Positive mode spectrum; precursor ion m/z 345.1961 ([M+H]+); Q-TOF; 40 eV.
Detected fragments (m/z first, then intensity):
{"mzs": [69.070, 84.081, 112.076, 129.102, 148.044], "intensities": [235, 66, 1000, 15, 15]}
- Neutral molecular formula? C15H28N4O3S
- SMILES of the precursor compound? S(=O)(=O)(N1CCCCC1)N1CCN(C(=O)N2CCCCC2)CC1
